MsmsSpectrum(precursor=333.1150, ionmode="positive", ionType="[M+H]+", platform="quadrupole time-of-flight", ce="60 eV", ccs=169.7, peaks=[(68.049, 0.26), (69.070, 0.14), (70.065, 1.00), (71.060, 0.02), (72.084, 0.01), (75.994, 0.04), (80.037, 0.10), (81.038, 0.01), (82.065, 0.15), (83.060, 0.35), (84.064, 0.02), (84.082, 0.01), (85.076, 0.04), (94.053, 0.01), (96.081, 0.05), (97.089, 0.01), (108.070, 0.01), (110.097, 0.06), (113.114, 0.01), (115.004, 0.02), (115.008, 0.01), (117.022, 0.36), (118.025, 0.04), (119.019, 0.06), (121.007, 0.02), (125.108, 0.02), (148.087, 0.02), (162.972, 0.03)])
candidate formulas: C13H21ClN4O2S (+1.1 ppm), C12H21N4O3PS (+1.6 ppm), C9H22FN4O4PS (-1.9 ppm); 78 CHNOPSFCl formulas within 10 ppm
formula: C13H21ClN4O2S
fragments: 83.060 C4H7N2+, 70.065 C4H8N+, 68.049 C4H6N+
smiles: Cn1ncc(Cl)c1S(=O)(=O)NC1CCN(C2CCCC2)C1
name: 4-chloro-N-(1-cyclopentylpyrrolidin-3-yl)-1-methyl-1H-pyrazole-5-sulfonamide
